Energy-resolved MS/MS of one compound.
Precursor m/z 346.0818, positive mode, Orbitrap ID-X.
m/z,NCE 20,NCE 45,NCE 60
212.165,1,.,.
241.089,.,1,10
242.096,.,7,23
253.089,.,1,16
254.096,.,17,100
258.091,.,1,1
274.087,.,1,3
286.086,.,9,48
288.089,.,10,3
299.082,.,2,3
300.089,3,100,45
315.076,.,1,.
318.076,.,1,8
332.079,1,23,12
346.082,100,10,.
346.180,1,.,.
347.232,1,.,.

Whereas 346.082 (C19H12N3O4+) is the most intense fragment under gentle conditions, 254.096 (C19H12N+) prevails under harsh ones.
Question: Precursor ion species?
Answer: [M+H]+
Question: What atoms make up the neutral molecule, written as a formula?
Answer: C19H11N3O4
Question: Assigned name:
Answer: 3,8-Dinitro-6-phenylphenanthridine
Question: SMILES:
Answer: O=[N+]([O-])c1ccc2c(c1)nc(-c1ccccc1)c1cc([N+](=O)[O-])ccc12
